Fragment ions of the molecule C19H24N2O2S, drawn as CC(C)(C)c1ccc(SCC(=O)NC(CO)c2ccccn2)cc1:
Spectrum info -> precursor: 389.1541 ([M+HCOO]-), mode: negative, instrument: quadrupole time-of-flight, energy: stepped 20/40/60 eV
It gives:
STRONG [> 30 %]: [165.074 [C10H13S-], 313.139 [C18H21N2OS-]]
MEDIUM [5–30 %]: [150.050 [C9H10S-], 343.149 [C19H23N2O2S-]]
WEAK [≤ 5 %]: [149.042 [C9H9S-], 179.090 [C11H15S-]]
Collision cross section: 195.4
